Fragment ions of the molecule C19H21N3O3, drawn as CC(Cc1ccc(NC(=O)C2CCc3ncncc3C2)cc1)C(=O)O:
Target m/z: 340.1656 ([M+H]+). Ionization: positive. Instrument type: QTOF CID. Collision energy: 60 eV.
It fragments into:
(77.039;0.181) C6H5+
(79.055;0.259) C6H7+
(91.054;0.025) C7H7+
(92.050;0.026) C6H6N+
(104.050;0.082) C7H6N+
(106.065;0.631) C7H8N+
(118.053;0.175) C7H6N2+
(119.060;0.114) C7H7N2+
(119.073;0.022) C8H9N+
(131.061;0.612) C8H7N2+
(133.076;1.000) C8H9N2+
Collision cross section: 171.9
